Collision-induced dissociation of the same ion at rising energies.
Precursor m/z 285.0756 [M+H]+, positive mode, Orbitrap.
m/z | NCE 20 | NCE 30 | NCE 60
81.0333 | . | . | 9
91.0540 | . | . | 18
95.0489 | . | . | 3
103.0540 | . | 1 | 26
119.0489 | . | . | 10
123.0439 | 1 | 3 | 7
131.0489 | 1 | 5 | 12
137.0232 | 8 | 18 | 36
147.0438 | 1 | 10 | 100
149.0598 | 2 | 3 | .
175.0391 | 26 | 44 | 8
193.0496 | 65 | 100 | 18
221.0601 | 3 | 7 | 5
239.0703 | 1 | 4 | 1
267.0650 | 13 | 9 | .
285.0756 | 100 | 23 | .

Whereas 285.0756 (C16H13O5+) is the most intense fragment under gentle conditions, 147.0438 (C9H7O2+) prevails under harsh ones.
Molecular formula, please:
C16H12O5
Common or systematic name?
Sappanone a
Output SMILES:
O=C1C(=Cc2ccc(O)c(O)c2)COc2cc(O)ccc21
